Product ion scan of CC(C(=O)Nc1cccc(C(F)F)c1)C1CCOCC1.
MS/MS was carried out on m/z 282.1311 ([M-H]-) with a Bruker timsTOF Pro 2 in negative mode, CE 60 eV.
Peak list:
102.0353 100 C7H4N-
142.0469 17 C7H6F2N-
122.0409 15 C7H5FN-
242.1196 9 C15H16NO2-
156.0447 6 C10H6NO-
176.0517 4 C10H7FNO-
101.0269 3 C7H3N-
129.0216 3 C8H3NO-
162.0362 2 C9H5FNO-
196.0576 2 C10H8F2NO-
121.0344 2
